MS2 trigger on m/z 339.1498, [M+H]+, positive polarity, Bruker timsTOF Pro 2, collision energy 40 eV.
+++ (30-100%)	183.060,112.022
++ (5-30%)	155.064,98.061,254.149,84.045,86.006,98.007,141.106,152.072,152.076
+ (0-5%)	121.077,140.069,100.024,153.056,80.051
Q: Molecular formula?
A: C15H22N4O3S
Q: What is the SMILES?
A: NC(=O)C1CCCN(C(=O)CN2CCOC(c3nccs3)C2)C1
Q: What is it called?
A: 1-{2-[2-(1,3-thiazol-2-yl)morpholin-4-yl]acetyl}piperidine-3-carboxamide
